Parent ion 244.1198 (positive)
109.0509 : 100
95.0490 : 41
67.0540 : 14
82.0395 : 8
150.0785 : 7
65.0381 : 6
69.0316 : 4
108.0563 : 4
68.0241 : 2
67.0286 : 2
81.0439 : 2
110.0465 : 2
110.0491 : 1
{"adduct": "[M+H]+", "formula": "C12H13N5O", "smiles": "Cc1cc(NC(C)c2ccco2)n2ncnc2n1", "instrument": "Bruker timsTOF Pro 2", "collision_energy": "60 eV", "ccs": "153.5"}
